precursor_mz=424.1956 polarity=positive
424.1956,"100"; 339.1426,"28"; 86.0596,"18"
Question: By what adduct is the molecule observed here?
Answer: [M+H]+
Question: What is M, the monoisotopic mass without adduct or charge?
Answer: 423.1882
Question: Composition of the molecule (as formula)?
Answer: C20H24F3N5O2
Question: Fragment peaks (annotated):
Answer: 339.1426 C16H18F3N4O+; 86.0596 C4H8NO+
Question: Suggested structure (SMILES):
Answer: C(F)(F)(F)Oc1cc(-c2cc(C3C4CN(C5COC5)CC43)n(C(C)C)n2)cnc1N
Question: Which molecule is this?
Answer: DLK-IN-1
Question: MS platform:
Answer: Orbitrap ID-X
Question: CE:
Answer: NCE 20%
